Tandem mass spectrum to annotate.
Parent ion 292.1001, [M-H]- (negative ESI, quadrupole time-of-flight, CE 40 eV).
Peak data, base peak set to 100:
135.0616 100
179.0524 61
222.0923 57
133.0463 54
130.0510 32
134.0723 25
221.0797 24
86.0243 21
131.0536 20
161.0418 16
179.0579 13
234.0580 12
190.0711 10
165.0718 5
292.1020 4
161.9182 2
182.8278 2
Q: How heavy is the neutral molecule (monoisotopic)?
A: 293.1063
Q: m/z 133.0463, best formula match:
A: C9H6F-
Q: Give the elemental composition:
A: C15H16FNO4
Q: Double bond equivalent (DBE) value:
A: 8
Q: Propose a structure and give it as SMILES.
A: c1cc(F)ccc1C1CC1C(=O)N1CCOC(C(=O)O)C1
Q: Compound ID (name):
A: 4-[2-(4-fluorophenyl)cyclopropanecarbonyl]morpholine-2-carboxylic acid
